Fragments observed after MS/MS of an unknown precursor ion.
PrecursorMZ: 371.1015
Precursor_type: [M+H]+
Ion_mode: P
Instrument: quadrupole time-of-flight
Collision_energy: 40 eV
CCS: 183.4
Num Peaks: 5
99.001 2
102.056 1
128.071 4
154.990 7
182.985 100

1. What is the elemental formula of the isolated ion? C16H20ClN2O6+
2. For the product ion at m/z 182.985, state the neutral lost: C8H16N2O3
3. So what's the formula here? C16H19ClN2O6
4. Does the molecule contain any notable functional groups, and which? carboxylic acid, amide, tertiary amine, benzene ring, morpholine, aryl chloride
5. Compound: 2-({[4-(7-chloro-1,3-dioxaindane-5-carbonyl)morpholin-2-yl]methyl}(methyl)amino)acetic acid
6. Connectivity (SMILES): CN(CC(=O)O)CC1CN(C(=O)c2cc(Cl)c3c(c2)OCO3)CCO1
